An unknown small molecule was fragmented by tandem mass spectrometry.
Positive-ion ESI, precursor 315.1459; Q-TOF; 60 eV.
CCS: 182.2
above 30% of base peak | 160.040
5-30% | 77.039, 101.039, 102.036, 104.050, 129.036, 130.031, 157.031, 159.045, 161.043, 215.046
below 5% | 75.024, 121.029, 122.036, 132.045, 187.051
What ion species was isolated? [M+H]+
Molecular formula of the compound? C16H18N4O3
Proposed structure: NC1(CNC(=O)c2cc(-c3ccc4c(c3)OCO4)[nH]n2)CCC1
